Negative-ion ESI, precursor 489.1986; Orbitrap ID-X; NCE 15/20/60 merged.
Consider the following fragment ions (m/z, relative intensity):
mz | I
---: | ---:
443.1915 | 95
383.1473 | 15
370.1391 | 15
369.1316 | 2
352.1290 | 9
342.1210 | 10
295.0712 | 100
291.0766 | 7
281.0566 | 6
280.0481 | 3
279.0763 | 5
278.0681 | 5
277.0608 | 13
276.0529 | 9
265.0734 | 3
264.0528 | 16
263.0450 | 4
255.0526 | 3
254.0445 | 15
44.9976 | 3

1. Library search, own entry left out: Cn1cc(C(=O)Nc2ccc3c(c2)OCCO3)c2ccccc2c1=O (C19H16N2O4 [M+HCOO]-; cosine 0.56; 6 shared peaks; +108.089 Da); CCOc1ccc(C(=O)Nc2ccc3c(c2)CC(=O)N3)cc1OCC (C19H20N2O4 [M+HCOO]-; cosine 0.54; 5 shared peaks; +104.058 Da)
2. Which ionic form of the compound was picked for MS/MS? [M+HCOO]-
3. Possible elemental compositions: C22H28N4O6 (-1.1 ppm), C18H24F4N8O (-1.2 ppm), C19H34F2O7S (+2.4 ppm); 79 CHNOPSFCl formulas within 5 ppm
4. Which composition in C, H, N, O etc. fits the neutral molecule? C22H28N4O6
5. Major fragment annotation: 443.1915 C22H27N4O6-; 370.1391 C19H20N3O5-; 295.0712 C16H11N2O4-
6. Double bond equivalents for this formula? 11
7. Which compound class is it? Anthraquinones
8. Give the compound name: mitoxantrone
9. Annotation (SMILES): O=C1c2c(O)ccc(O)c2C(=O)c2c(NCCNCCO)ccc(NCCNCCO)c21
